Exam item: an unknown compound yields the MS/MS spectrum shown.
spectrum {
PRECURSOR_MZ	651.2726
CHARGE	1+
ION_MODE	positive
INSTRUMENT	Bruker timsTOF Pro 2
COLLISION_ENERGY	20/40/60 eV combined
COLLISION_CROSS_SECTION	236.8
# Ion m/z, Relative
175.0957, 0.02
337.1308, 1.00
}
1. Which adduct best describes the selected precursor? [2M+Na]+
2. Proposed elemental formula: C13H22N4O3S
3. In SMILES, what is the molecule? CC(C)CS(=O)(=O)CC(=O)N1CCCC(n2cncn2)C1
4. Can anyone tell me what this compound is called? 2-(2-methylpropanesulfonyl)-1-[3-(1H-1,2,4-triazol-1-yl)piperidin-1-yl]ethan-1-one
